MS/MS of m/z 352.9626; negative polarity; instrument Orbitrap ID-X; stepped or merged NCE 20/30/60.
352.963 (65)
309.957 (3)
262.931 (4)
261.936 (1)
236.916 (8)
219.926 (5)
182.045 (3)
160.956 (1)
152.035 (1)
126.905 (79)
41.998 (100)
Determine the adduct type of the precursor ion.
[M-H]-
Give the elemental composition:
C9H11IN2O5
Key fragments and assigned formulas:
309.957 C8H9INO4-; 262.931 C6H4IN2O2-; 236.916 C4H2IN2O2-; 126.905 I-; 41.998 CNO-
The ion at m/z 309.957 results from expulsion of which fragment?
CHNO
Key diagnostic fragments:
126.905 = iodide, 41.998 = cyanate
SMILES:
C1(O)CC(n2cc(I)c(=O)[nH]c2=O)OC1CO
What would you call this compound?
idoxuridine
